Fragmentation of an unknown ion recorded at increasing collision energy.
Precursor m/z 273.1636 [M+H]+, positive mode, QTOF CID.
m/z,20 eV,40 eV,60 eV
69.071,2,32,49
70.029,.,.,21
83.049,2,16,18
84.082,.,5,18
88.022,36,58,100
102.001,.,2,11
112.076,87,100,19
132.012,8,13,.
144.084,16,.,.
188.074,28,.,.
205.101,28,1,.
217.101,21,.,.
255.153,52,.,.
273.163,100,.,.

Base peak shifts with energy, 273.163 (C13H25N2O2S+) first, then 88.022 (C3H6NS+) at the top of the ramp.
Note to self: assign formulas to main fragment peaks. 255.153 C13H23N2OS+; 217.101 C9H17N2O2S+; 205.101 C8H17N2O2S+; 188.074 C8H14NO2S+; 144.084 C7H14NS+; 132.012 C4H6NO2S+; 112.076 C6H10NO+; 102.001 C3H4NOS+. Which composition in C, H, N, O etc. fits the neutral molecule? C13H24N2O2S. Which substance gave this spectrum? 7,7-dimethyl-4-(3-methylpyrrolidine-1-carbonyl)-1lambda4,4-thiazepan-1-one. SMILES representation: CC1CCN(C(=O)N2CCS(=O)C(C)(C)CC2)C1.
